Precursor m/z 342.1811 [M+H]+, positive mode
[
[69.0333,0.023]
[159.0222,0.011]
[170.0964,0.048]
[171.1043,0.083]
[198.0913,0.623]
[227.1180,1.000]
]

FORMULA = C19H23N3O3
SMILES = CCc1nc2ccccc2c(C(=O)NCC(=O)N2CCOCC2)c1C
INSTRUMENT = Orbitrap ID-X
COLLISION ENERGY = NCE 45%
